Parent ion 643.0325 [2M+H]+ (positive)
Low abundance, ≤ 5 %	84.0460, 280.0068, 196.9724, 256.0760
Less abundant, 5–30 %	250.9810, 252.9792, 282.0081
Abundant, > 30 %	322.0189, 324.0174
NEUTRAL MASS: 321.0113
FORMULA: C13H12BrN3O2
SMILES: CC(=O)N1CC(c2nc(-c3ccccc3Br)no2)C1
INSTRUMENT: Bruker timsTOF Pro 2
COLLISION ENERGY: stepped 20/40/60 eV
CCS: 221.6
